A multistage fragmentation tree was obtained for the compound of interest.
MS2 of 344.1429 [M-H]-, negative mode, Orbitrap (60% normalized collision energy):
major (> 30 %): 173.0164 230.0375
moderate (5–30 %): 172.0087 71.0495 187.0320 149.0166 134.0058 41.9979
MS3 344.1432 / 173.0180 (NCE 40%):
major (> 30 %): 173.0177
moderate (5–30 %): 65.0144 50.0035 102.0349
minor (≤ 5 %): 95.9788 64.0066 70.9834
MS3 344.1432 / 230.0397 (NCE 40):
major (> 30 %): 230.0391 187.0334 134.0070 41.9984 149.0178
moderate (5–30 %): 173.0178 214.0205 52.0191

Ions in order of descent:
C18H22N3O2S-, minus C9H17NO2 gives C9H5N2S-
C18H22N3O2S-, minus C7H14O gives C11H8N3OS-
Determine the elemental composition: C18H23N3O2S
Chemical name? (Chimeric precursor selection)
Canonical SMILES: C1C(=O)C(c2nc3ccccc3s2)=C(N)N1CCCOCCCC
